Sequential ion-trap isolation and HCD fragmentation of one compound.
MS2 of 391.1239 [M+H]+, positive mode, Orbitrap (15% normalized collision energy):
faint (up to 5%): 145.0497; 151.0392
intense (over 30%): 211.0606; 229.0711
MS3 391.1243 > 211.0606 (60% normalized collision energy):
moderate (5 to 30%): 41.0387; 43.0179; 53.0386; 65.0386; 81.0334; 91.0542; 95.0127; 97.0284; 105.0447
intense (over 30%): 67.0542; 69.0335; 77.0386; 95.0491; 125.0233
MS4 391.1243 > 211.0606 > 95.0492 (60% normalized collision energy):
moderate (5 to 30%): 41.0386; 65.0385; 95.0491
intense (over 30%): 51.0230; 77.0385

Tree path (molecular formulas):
C16H23O11+ -(C6H12O6)-> C10H11O5+ -(C4H4O4)-> C6H7O+
{"formula": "C16H22O11", "smiles": "CC1OC(=O)CC2C(C(=O)O)=COC(OC3OC(CO)C(O)C(O)C3O)C12", "main_family": "Oleaceae"}
